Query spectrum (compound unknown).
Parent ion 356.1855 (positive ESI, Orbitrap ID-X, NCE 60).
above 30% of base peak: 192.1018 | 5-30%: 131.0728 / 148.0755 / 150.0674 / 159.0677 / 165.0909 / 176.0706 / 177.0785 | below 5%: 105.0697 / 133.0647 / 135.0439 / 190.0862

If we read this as [M+H]+, the neutral should be 356.1855 - 1.0073 = 355.1782 Da.
With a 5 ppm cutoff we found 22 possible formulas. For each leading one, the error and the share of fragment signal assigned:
C21H25NO4 -0.4 ppm, 100%
C16H26ClN5O2 +2.0 ppm, 100%
C14H25N7O2S -2.3 ppm, 100%
C15H26N5O3P +2.5 ppm, 100%
C18H26FNO5 -3.6 ppm, 100%
Coverage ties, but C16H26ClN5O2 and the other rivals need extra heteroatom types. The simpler C21H25NO4 is right (-0.4 ppm; RDBE 10).
Here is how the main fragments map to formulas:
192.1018 C11H14NO2+, loss of C10H12O2
177.0785 C10H11NO2+, loss of C11H15O2
176.0706 C10H10NO2+, loss of C11H16O2
165.0909 C10H13O2+, loss of C11H13NO2
159.0677 C10H9NO+, loss of C11H17O3
150.0674 C9H10O2+, loss of C12H16NO2
148.0755 C9H10NO+, loss of C12H16O3
131.0728 C9H9N+, loss of C12H17O4
105.0697 C8H9+, loss of C13H17NO4
Answer: Rotundine; C21H25NO4; COc1cc2c(cc1OC)C1Cc3ccc(OC)c(OC)c3CN1CC2
Organisms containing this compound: Corydalis cava, Stephania venosa, Corydalis yanhusuo, among others
